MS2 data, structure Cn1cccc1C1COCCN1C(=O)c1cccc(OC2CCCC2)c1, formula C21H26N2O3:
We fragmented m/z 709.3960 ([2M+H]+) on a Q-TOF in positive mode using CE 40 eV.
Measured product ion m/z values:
mass       height     assignment
232.134    100        C14H18NO2+
189.092    42         C12H13O2+
124.076    41         C7H10NO+
274.144    31         C16H20NO3+
206.082    3          C11H12NO3+
355.201    3          C21H27N2O3+
